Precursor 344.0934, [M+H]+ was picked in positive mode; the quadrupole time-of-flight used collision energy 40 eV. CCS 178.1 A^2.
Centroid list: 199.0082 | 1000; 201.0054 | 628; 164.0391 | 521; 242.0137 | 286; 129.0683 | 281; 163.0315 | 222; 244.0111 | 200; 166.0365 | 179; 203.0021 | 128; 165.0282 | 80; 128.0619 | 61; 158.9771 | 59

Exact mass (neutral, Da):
343.0854
What's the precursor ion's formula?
C15H20Cl2N3O2+
MS2 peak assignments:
242.0137 C11H10Cl2NO+, 199.0082 C10H9Cl2+, 164.0391 C10H9Cl+, 163.0315 C10H8Cl+, 158.9771 C7H5Cl2+, 129.0683 C10H9+, 128.0619 C10H8+
Fragment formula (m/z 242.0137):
C11H10Cl2NO+
Interpret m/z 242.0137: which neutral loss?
C4H10N2O
Molecular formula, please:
C15H19Cl2N3O2
How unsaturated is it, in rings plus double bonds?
7
What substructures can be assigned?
amide, urea, benzene ring, pyrrolidine, aryl chloride
Candidate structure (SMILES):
C1CCN(C(=O)NCC(=O)N(C)C)C1c1ccc(Cl)c(Cl)c1
